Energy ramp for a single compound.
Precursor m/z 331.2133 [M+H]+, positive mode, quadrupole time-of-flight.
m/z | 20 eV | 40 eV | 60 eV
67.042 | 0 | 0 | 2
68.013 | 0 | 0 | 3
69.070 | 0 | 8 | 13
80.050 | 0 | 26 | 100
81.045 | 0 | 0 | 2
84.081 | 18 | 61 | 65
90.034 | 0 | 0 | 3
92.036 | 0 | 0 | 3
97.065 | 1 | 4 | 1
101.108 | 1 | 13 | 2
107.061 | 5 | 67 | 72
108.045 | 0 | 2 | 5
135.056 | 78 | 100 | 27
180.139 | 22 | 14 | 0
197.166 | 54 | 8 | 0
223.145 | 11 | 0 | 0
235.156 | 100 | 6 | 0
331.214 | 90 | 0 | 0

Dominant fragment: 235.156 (C12H19N4O+) at low energy, 80.050 (C5H6N+) at high energy.
Label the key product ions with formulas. 235.156 C12H19N4O+; 223.145 C12H19N2O2+; 197.166 C11H21N2O+; 180.139 C11H18NO+; 135.056 C7H7N2O+; 107.061 C6H7N2+; 101.108 C5H13N2+; 84.081 C5H10N+. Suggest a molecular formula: C18H26N4O2. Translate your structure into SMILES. O=C(NC1CCCN(C(=O)C2CCCC2)C1)c1c[nH]nc1C1CC1.
